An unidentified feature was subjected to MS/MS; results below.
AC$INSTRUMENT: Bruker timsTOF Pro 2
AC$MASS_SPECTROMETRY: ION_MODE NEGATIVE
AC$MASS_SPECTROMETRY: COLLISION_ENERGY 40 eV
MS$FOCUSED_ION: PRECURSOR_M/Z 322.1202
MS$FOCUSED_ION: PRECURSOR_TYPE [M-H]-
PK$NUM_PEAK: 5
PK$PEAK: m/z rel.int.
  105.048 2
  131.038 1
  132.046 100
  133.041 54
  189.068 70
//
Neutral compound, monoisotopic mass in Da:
323.1270
Which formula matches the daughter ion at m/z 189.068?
C10H9N2O2-
Molecular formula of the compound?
C18H17N3O3
Groups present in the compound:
amide; benzene ring; pyridine; furan
Annotation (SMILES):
C(C)C(=O)Nc1ccc(NC(=O)c2cc3nc(C)ccc3o2)cc1
